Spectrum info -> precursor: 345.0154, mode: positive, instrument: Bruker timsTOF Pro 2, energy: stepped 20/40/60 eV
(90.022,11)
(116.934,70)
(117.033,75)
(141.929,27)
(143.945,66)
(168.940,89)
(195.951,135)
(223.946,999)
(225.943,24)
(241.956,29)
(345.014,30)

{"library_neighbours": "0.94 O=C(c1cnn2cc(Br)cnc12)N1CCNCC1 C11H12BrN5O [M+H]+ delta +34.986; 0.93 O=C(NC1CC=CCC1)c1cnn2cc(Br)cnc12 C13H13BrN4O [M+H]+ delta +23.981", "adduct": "[M+H]+", "neutral_mass": "344.0084", "formula": "C12H11BrF2N4O", "precursor_ion": "C12H12BrF2N4O+", "fragments": "223.946 C7H3BrN3O+, 195.951 C6H3BrN3+", "groups": "amide; pyrazole; pyrimidine; aryl bromide", "smiles": "O=C(c1cc2ncc(Br)cn2n1)N(CC(F)F)C1CC1"}
